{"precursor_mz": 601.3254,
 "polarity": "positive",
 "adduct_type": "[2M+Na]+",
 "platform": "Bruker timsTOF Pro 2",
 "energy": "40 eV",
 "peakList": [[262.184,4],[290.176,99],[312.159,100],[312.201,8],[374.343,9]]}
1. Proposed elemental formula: C17H23NO3
2. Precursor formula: C34H46N2NaO6+
